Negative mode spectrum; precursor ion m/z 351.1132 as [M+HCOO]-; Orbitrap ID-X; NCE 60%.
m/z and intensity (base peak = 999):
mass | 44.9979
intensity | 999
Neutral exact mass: 306.1150. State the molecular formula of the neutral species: C14H18N4O2S. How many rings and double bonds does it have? 8. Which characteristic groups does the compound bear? nitrile, sulfonamide, pyridine, pyrrolidine. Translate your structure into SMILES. CN(C1CCN(c2ccc(C#N)cn2)C1)S(=O)(=O)C1CC1. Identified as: N-[1-(5-cyanopyridin-2-yl)pyrrolidin-3-yl]-N-methylcyclopropanesulfonamide.
